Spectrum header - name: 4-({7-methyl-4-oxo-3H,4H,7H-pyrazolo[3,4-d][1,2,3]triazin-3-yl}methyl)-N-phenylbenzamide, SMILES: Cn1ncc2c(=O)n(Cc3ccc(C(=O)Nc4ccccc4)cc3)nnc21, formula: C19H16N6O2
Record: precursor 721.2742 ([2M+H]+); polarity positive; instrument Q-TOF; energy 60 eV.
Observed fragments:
{"mz": [118.0407,182.0957,210.0924,212.0829], "y": [21,27,100,9]}
